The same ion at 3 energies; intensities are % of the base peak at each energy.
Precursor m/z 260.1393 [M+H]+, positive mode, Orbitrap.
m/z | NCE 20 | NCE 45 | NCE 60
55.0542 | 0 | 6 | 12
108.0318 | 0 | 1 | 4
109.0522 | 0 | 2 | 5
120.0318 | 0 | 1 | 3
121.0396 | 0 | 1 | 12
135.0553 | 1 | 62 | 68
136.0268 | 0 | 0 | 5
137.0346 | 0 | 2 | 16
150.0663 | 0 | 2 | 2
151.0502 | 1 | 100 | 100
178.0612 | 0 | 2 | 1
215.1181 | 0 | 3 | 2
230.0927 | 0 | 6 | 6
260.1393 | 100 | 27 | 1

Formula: C14H17N3O2
Smiles: COc1cc(-c2noc(C(C)(C)C3CC3)n2)ccn1
Name: 4-[5-(2-cyclopropylpropan-2-yl)-1,2,4-oxadiazol-3-yl]-2-methoxypyridine
